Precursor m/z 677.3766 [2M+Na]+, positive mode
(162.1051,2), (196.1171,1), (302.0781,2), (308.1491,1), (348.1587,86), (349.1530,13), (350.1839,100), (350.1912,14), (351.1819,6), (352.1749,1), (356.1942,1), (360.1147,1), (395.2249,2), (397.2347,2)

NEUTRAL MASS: 327.1947
FORMULA: C19H25N3O2
SMILES: CC(C)c1noc(CCC(=O)NC2CCCCc3ccccc32)n1
INSTRUMENT: Bruker timsTOF Pro 2
COLLISION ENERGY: 40 eV
CCS: 252.3
